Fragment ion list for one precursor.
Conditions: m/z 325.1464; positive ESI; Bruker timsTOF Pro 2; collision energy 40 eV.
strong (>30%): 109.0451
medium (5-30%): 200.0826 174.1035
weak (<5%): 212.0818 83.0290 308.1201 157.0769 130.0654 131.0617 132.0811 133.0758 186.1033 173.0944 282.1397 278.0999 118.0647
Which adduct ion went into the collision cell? [M+H]+. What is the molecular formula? C18H17FN4O. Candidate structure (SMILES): Cc1cc(NC(=O)NCc2ccc(F)cc2)nn1-c1ccccc1.
